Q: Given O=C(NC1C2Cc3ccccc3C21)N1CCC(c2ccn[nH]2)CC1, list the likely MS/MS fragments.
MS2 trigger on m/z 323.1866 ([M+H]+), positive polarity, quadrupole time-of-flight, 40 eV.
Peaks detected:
178.0973 [503] 161.0706 [68] 152.1181 [134] 150.1036 [45] 149.0721 [38] 136.0874 [33] 135.0922 [999] 133.0649 [78] 129.0714 [80] 121.0775 [64] 108.0807 [35] 107.0601 [77] 95.0609 [42] 94.0653 [49] 81.0446 [179] 69.0446 [39]
Ion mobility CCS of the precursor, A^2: 181.1
